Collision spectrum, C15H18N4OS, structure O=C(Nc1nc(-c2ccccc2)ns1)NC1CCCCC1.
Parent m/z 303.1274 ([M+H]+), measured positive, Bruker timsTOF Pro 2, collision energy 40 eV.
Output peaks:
strong (>30%): 136.0223 178.0443 [C8H8N3S+]
medium (5-30%): 75.0017 104.0503 151.0333
CCS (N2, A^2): 176.3
